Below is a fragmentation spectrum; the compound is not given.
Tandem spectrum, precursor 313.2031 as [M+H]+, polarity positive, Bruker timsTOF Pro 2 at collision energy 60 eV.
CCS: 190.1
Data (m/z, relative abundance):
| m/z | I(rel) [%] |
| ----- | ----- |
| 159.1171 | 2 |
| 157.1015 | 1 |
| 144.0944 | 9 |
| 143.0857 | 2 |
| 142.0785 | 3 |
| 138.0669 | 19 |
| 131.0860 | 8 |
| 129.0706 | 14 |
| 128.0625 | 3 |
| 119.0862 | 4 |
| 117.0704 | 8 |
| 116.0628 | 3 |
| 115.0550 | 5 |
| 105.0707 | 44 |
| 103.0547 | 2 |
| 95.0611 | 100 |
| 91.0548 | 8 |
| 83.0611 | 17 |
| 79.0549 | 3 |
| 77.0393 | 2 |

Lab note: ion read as [M+H]+, so M = 313.2031 - 1.0073 = 312.1958 Da.
There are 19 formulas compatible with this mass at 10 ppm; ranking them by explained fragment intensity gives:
C18H24N4O +2.6 ppm, 100%
C11H21FN10 +7.5 ppm, 92%
C15H25FN4O2 -1.1 ppm, 91%
C18H24N4O accounts for m/z 138.0669 as C6H8N3O+, something the runner-up C11H21FN10 cannot do.
The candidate C18H24N4O wins on explained fragment intensity; error +2.6 ppm, RDBE 9.
Fragment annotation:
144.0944 C11H12+, loss of C7H13N4O
138.0669 C6H8N3O+, loss of C12H17N
131.0860 C10H11+, loss of C8H14N4O
129.0706 C10H9+, loss of C8H16N4O
117.0704 C9H9+, loss of C9H16N4O
105.0707 C8H9+, loss of C10H16N4O
95.0611 C5H7N2+, loss of C13H18N2O
91.0548 C7H7+, loss of C11H18N4O; benzyl/tropylium
83.0611 C4H7N2+, loss of C14H18N2O
Possible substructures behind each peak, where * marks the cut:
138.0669 *C(=O)NCc1cnn(C)c1
105.0707 *C(*)c1ccccc1C
95.0611 *Cc1cnn(C)c1
91.0548 *c1ccccc1C
The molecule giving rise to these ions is Cc1ccccc1C1CCN(C(=O)NCc2cnn(C)c2)CC1 (C18H24N4O).
